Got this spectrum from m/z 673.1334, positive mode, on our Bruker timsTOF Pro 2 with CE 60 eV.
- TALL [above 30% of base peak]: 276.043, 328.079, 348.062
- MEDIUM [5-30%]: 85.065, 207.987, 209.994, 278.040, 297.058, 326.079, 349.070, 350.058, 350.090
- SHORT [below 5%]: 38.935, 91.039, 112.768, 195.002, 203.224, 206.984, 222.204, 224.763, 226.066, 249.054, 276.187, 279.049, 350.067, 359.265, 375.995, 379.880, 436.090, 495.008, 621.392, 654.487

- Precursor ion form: [2M+Na]+
- Empirical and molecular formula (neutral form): C15H16ClNO5
- Annotation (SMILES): COCC(C)(O)CNC(=O)c1cc(=O)c2cc(Cl)ccc2o1
- Identify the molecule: 6-chloro-N-(2-hydroxy-3-methoxy-2-methylpropyl)-4-oxo-4H-chromene-2-carboxamide
